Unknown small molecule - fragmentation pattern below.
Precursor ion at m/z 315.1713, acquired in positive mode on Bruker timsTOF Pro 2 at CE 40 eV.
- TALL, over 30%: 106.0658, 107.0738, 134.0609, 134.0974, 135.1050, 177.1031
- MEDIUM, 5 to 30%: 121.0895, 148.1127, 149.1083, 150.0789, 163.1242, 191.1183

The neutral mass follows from [M+H]+ as 315.1713 - 1.0073 = 314.1640 Da.
10 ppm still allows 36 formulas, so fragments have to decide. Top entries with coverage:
C15H23FN2O4 -0.5 ppm, 100%
C11H22N8OS +0.9 ppm, 100%
C18H22N2O3 +3.1 ppm, 100%
C13H23ClN6O +5.8 ppm, 100%
C12H23N6O2P +6.4 ppm, 100%
Parsimony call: C18H22N2O3 (+3.1 ppm, RDBE 9) beats C15H23FN2O4, which covers the fragments equally but needs more heteroatom kinds.
Product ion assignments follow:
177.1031 C10H13N2O+, loss of C8H10O2
150.0789 C8H10N2O+, loss of C10H13O2
149.1083 C9H13N2+, loss of C9H10O3
135.1050 C9H13N+, loss of C9H10NO3
134.0974 C9H12N+, loss of C9H11NO3
134.0609 C8H8NO+, loss of C10H15NO2
121.0895 C8H11N+, loss of C10H12NO3
107.0738 C7H9N+, loss of C11H14NO3
106.0658 C7H8N+, loss of C11H15NO3
Fragments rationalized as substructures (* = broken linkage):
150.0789 *NC(=O)c1ccc(C)nc1C
134.0609 *C(=O)c1ccc(C)nc1C
107.0738 *c1ccc(C)nc1C
106.0658 *c1ccc(C)nc1C
The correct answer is N-[2-(2-methoxyphenoxy)propyl]-2,6-dimethylpyridine-3-carboxamide, C18H22N2O3, SMILES COc1ccccc1OC(C)CNC(=O)c1ccc(C)nc1C.
